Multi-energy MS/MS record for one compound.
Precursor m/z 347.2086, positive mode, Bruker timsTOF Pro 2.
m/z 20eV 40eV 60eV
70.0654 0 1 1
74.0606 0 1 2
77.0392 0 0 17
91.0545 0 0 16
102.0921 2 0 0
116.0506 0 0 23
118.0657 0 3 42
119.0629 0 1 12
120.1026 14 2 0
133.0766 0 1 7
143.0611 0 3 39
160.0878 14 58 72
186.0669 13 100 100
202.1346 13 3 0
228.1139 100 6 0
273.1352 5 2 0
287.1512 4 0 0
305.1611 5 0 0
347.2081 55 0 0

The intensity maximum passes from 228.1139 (C13H14N3O+) at low energy to 186.0669 (C10H8N3O+) at high energy.
adduct	[M+H]+
formula	C18H26N4O3
smiles	COCCC(CO)NC(=O)Nc1cc(-c2ccccc2)nn1C(C)C
